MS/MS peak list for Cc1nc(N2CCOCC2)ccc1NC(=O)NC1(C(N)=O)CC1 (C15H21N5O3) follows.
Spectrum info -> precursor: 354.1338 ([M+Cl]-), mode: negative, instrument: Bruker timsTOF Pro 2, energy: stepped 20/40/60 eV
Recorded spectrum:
125.0355[100%] (C5H5N2O2-); 318.1574[56%] (C15H20N5O3-); 354.1327[13%]; 192.1125[8%] (C10H14N3O-); 146.0740[6%]; 192.1158[4%]
CCS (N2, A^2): 192.4
